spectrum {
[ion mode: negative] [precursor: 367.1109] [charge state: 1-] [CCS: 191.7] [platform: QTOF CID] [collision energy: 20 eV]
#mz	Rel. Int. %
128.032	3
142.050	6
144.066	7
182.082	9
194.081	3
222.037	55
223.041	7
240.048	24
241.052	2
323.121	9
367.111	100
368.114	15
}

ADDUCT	[M-H]-
NEUTRAL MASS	368.1184
PRECURSOR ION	C17H17F2N2O5-
FRAGMENTS	323.121 C16H17F2N2O3-; 222.037 C11H6F2NO2-; 182.082 C9H12NO3-; 144.066 C6H10NO3-; 142.050 C6H8NO3-
NEUTRAL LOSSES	CO2 (carbon dioxide) to 323.121
FORMULA	C17H18F2N2O5
RDBE	9
GROUPS	carboxylic acid; amide; lactam; benzene ring; morpholine; aryl fluoride
SMILES	O=C(O)CC1CN(C(=O)C2CC(=O)N(c3cc(F)cc(F)c3)C2)CCO1
NAME	2-{4-[1-(3,5-difluorophenyl)-5-oxopyrrolidine-3-carbonyl]morpholin-2-yl}acetic acid
